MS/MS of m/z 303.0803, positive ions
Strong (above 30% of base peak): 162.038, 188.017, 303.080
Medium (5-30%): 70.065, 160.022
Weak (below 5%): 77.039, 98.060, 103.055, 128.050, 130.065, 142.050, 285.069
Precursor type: [M+H]+. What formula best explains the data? C15H14N2O3S. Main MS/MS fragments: 285.069 C15H13N2O2S+, 188.017 C10H6NOS+, 162.038 C9H8NS+, 160.022 C9H6NS+, 77.039 C6H5+, 70.065 C4H8N+. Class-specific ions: 77.039 = phenyl; 70.065 = pyrrolinium (proline/pyrrolidine immonium). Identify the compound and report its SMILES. O=C(O)C1CCN(C(=O)c2cc(-c3ccccc3)ns2)C1. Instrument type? Bruker timsTOF Pro 2. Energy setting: 20/40/60 eV combined. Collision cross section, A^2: 171.2.
